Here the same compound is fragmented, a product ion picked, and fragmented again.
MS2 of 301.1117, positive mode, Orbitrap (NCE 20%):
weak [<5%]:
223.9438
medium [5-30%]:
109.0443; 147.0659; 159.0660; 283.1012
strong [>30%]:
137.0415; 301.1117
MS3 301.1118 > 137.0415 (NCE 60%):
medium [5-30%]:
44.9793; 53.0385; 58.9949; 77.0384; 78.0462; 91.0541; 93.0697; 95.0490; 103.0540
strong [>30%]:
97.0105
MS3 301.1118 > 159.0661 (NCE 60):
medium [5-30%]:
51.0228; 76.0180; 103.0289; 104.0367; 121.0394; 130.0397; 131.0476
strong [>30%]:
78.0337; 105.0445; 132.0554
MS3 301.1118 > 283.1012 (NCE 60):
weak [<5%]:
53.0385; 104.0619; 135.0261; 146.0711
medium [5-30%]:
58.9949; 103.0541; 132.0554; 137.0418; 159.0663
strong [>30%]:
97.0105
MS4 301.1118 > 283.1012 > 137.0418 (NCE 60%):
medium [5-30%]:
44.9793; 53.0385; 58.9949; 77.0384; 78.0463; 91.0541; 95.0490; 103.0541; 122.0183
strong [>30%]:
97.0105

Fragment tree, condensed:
C15H17N4OS+ -(C7H8N4O)-> C8H9S+
C15H17N4OS+ -(C7H10OS)-> C8H7N4+
C15H17N4OS+ -(H2O)-> C15H15N4S+ -(C7H6N4)-> C8H9S+
Note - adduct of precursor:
[M+H]+
Best-fit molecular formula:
C15H16N4OS
What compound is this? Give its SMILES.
CC(O)(CNc1ncnc2cnccc12)Cc1ccsc1
